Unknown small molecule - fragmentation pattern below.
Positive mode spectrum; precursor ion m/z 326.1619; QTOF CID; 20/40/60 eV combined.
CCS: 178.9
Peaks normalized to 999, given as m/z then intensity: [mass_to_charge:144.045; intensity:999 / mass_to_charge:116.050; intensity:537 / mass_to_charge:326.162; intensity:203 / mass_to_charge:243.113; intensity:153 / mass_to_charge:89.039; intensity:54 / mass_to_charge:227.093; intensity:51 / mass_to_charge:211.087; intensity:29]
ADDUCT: [M+H]+
FORMULA: C17H19N5O2
SMILES: COC1CC(c2nncn2C)N(C(=O)c2cccc3cc[nH]c23)C1
NAME: 7-[(2S,4R)-4-methoxy-2-(4-methyl-4H-1,2,4-triazol-3-yl)pyrrolidine-1-carbonyl]-1H-indole
